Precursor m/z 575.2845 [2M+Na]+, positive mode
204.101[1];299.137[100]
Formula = C15H20N2O3
Rdbe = 7
Groups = amide, pyridine, pyrrolidine
Smiles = CC1CCC(C(=O)N2CCC(Oc3ccccn3)C2)O1
Instrument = Bruker timsTOF Pro 2
Collision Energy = 40 eV
Ccs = 249.0
